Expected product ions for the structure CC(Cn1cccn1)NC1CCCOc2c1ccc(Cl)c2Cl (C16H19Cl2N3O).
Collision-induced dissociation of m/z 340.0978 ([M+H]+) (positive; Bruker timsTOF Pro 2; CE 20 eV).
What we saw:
- intense: 215.003
- moderate: 126.103 180.035
- faint: 179.026 340.098
CCS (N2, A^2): 173.2
